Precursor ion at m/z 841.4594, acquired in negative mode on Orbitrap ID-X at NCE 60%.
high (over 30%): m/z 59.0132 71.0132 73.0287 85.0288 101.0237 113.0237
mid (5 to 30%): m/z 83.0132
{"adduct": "[M+HCOO]-", "formula": "C42H68O14", "fragments": "85.0288 C4H5O2-; 83.0132 C4H3O2-; 71.0132 C3H3O2-; 59.0132 C2H3O2-", "diagnostic_ions": "59.0132 = acetate or sugar cross-ring ion", "np_class": "Terpenoids / Triterpenoids / Oleanane triterpenoids", "groups": "ester; alcohol; glycoside", "smiles": "CC1(C)CCC2(C(=O)OC3OC(CO)C(O)C(O)C3O)C(O)CC3(C)C(=CCC4C5(C)CCC(OC6OC(CO)C(O)C(O)C6O)C(C)(C)C5CCC43C)C2C1", "name": "Eclalbasaponin I", "main_genus": "Eclipta"}
